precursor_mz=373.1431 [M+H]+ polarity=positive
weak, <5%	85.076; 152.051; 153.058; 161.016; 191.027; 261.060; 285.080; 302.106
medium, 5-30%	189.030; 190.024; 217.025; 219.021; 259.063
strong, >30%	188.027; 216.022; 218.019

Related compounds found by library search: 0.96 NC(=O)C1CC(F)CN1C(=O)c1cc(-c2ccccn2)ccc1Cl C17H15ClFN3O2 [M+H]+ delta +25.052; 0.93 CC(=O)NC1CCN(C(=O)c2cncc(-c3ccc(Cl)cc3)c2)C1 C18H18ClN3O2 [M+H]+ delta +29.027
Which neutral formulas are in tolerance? C12H21ClN10S (-0.4 ppm), C19H21ClN4O2 (+1.4 ppm), C10H22F5N4O3P (+2.3 ppm), C19H29ClOS2 (+2.7 ppm), C25H16N4 (-4.5 ppm); 106 CHNOPSFCl formulas within 10 ppm
Deduce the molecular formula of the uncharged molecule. C19H21ClN4O2
Name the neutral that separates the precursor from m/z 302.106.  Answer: C3H5NO
Translate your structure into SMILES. CCNC(=O)N1CCN(C(=O)c2cncc(-c3ccc(Cl)cc3)c2)CC1
Which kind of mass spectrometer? Bruker timsTOF Pro 2
Which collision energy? 40 eV
CCS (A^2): 194.1
